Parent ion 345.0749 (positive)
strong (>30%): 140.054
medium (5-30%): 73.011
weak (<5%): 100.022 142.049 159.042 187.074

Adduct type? [M+H]+. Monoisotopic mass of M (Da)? 344.0665. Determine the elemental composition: C14H17FN2O3S2. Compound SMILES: COc1cc(S(=O)(=O)NC(C)(C)c2ncc(C)s2)ccc1F. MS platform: Bruker timsTOF Pro 2. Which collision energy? stepped 20/40/60 eV. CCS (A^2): 175.5.
